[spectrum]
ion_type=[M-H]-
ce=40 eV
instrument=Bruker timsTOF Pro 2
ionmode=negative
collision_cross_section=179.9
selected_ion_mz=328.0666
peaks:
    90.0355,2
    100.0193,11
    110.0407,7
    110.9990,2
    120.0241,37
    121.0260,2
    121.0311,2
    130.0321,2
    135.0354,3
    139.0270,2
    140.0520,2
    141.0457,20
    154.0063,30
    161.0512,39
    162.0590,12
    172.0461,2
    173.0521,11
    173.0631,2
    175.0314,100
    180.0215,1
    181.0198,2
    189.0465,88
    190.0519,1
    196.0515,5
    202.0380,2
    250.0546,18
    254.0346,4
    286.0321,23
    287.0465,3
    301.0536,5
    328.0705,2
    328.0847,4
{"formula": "C17H13ClFN3O", "smiles": "Cc1c(NC(=O)c2cccc(Cl)c2)cnn1-c1ccccc1F"}
